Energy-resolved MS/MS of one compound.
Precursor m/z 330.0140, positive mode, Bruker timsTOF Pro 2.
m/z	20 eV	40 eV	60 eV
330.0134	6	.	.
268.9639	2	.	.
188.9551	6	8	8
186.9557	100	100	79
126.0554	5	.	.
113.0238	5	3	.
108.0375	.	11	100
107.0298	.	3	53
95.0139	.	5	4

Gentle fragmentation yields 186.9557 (C7H5BrF+) as the main ion, while stronger fragmentation makes 108.0375 (C7H5F+) the main ion.
{"adduct": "[M+H]+", "formula": "C13H13BrFNO3", "smiles": "N(C)(Cc1cc(Br)ccc1F)C(=O)C1(C(=O)O)CC1"}
